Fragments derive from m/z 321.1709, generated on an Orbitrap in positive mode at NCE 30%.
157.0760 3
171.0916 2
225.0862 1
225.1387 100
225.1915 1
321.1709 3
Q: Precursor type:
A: [M+H]+
Q: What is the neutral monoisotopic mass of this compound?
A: 320.1637
Q: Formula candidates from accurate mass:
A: C19H20N4O (-0.3 ppm), C11H24N6O3S (+1.8 ppm), C16H29FOS2 (-2.4 ppm); 15 CHNOPSFCl formulas within 5 ppm
Q: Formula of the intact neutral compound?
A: C19H20N4O
